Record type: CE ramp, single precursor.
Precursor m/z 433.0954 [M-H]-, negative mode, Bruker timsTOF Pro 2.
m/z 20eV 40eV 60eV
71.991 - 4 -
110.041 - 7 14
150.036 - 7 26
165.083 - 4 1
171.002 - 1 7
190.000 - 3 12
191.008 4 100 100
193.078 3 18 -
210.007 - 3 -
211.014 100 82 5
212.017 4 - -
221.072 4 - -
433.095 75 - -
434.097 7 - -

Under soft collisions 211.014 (C9H5F2N2S-) leads; under hard collisions 191.008 (C9H4FN2S-) leads.
Fragment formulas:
211.014 C9H5F2N2S-, 193.078 C10H10FN2O-, 191.008 C9H4FN2S-, 190.000 C9H3FN2S-, 150.036 C8H5FNO-, 110.041 C6H5FN-
State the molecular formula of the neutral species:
C20H17F3N4O2S
What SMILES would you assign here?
CN(CC(=O)Nc1cccc(F)c1)CC(=O)Nc1nc(-c2cc(F)ccc2F)cs1
What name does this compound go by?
N-[4-(2,5-difluorophenyl)-1,3-thiazol-2-yl]-2-({[(3-fluorophenyl)carbamoyl]methyl}(methyl)amino)acetamide
